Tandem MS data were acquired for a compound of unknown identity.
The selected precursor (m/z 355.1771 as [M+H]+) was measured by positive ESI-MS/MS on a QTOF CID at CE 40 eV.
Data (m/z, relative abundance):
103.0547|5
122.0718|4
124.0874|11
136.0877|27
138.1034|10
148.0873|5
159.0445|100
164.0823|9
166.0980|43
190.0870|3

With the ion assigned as [M+H]+, the free molecule has mass 355.1771 - 1.0073 = 354.1698.
The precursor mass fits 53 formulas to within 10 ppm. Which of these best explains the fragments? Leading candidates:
C12H22N10OS -0.1 ppm, 100%
C16H23FN4O4 -1.4 ppm, 100%
C19H22N4O3 +1.8 ppm, 100%
C17H27N2O4P -2.9 ppm, 100%
Rather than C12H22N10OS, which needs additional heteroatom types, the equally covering C19H22N4O3 is selected (+1.8 ppm, RDBE 11).
Annotated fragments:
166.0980 C8H12N3O+, loss of C11H11NO2
164.0823 C8H10N3O+, loss of C11H13NO2
159.0445 C10H7O2+, loss of C9H16N4O
148.0873 C8H10N3+, loss of C11H13NO3
138.1034 C7H12N3+, loss of C12H11NO3
136.0877 C7H10N3+, loss of C12H13NO3
124.0874 C6H10N3+, loss of C13H13NO3
122.0718 C6H8N3+, loss of C13H15NO3
103.0547 C8H7+, loss of C11H16N4O3
The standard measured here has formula C19H22N4O3 and structure Cc1n[nH]c(C2CCOC2CN(C)C(=O)c2oc3ccccc3c2C)n1.
